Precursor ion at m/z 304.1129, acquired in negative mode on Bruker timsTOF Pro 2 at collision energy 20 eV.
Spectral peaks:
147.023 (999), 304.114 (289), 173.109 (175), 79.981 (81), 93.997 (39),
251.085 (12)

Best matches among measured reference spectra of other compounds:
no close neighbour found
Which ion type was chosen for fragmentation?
[M-H]-
Determine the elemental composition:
C15H19N3O2S
Which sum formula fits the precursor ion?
C15H18N3O2S-
Translate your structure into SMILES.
Cc1cccc2c(CCNS(=O)(=O)CCCC#N)c[nH]c12
